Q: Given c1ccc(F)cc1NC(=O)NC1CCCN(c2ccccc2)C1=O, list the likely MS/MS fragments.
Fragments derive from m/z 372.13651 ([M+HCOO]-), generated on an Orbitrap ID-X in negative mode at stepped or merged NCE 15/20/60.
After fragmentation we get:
peak_mz = 326.13047 | ab = 1.000 | ann = C18H17FN3O2- / peak_mz = 110.04061 | ab = 0.441 | ann = C6H5FN- / peak_mz = 44.99771 | ab = 0.343 / peak_mz = 215.08182 | ab = 0.122 | ann = C12H11N2O2- / peak_mz = 41.99806 | ab = 0.105 | ann = CNO- / peak_mz = 92.05004 | ab = 0.043 | ann = C6H6N- / peak_mz = 67.01839 | ab = 0.024 | ann = C4H3O-
